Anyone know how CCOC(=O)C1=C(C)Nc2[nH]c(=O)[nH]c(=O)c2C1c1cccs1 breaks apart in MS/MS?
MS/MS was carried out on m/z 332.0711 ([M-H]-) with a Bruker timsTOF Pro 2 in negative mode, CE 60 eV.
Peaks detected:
W [0-5%]: [248.0697, 205.0620 [C10H9N2O3-], 159.0197 [C8H3N2O2-], 132.0325]
M [5-30%]: [176.0454 [C8H6N3O2-], 175.0383, 133.0396]
S [30-100%]: [174.0307 [C8H4N3O2-], 82.9961 [C4H3S-]]
